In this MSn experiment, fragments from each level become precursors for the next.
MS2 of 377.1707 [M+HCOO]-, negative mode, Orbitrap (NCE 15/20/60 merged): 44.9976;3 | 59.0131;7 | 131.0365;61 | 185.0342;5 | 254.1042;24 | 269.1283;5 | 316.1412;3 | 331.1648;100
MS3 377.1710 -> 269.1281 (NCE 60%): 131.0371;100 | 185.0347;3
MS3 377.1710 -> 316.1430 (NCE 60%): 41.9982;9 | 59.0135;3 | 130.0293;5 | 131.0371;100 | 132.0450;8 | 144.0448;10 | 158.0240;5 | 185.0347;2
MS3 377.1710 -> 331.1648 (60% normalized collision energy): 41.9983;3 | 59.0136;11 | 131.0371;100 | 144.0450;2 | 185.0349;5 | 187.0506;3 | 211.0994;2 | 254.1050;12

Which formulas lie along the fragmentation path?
C19H25N2O6- -(C3H8O4)-> C16H17N2O2-
C19H25N2O6- -(C2H5O2)-> C17H20N2O4-
C19H25N2O6- -(CH2O2)-> C18H23N2O4-
{"formula": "C18H24N2O4", "smiles": "COc1ccc2cc(C(=O)NCC3(OCCO)CCCC3)[nH]c2c1"}
